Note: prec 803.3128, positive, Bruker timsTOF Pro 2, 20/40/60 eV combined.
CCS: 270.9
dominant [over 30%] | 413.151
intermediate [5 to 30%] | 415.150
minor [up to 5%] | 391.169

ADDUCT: [2M+Na]+
FORMULA: C20H26N2O4S
